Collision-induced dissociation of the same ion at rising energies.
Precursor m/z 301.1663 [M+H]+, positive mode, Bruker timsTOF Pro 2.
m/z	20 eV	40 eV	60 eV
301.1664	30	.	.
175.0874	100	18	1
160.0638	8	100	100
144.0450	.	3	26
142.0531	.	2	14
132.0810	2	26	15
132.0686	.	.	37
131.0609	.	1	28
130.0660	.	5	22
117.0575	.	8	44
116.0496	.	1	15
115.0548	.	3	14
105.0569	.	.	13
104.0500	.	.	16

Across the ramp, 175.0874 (C10H11N2O+) is the base peak at the low end and 160.0638 (C9H8N2O+) at the high end.
1. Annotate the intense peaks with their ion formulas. 175.0874 C10H11N2O+, 160.0638 C9H8N2O+, 144.0450 C9H6NO+, 142.0531 C9H6N2+, 132.0810 C9H10N+, 132.0686 C8H8N2+, 131.0609 C8H7N2+, 130.0660 C9H8N+
2. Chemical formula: C16H20N4O2
3. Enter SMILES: CCCCc1noc(CNc2cccc3c2CCNC3=O)n1
